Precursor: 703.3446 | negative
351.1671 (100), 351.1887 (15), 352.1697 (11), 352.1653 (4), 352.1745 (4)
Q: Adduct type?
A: [2M-H]-
Q: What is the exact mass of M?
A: 352.1747
Q: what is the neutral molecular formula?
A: C16H24N4O5
Q: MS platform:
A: Bruker timsTOF Pro 2
Q: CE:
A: 20 eV
Q: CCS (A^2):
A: 252.4
